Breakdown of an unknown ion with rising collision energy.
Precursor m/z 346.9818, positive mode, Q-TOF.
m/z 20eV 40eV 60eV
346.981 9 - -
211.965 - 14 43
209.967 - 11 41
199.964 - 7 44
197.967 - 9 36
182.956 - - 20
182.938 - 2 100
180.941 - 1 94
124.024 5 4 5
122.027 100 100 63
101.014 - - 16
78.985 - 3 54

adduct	[M+H]+
formula	C10H11BrN4O3S
smiles	n1c(NC(=O)CN(C)S(C)(=O)=O)ccc(Br)c1C#N
name	N-(5-bromo-6-cyanopyridin-2-yl)-2-(N-methylmethanesulfonamido)acetamide
